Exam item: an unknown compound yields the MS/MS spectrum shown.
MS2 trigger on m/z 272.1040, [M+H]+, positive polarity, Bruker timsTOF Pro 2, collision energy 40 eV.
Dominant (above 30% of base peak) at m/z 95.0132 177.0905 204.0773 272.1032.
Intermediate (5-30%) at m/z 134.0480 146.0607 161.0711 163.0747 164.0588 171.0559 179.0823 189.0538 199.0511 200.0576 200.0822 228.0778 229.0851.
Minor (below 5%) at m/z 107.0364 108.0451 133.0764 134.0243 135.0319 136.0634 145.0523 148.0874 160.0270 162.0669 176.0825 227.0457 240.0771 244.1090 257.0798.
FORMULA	C14H13N3O3
GROUPS	amide; aniline nitrogen; benzene ring; furan
SMILES	CN(C)c1nc2cc(NC(=O)c3ccoc3)ccc2o1
NAME	N-[2-(dimethylamino)-1,3-benzoxazol-5-yl]furan-3-carboxamide
